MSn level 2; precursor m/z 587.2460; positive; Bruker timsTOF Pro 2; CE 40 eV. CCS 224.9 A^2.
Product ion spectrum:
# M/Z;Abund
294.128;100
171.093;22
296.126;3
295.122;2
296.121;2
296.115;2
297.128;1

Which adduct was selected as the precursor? [2M+H]+
Proposed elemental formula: C14H19N3O2S
Which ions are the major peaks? 171.093 C11H11N2+
Annotation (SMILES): CCCS(=O)(=O)NC(C)c1cccc(-n2cccn2)c1
Identified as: N-{1-[3-(1H-pyrazol-1-yl)phenyl]ethyl}propane-1-sulfonamide
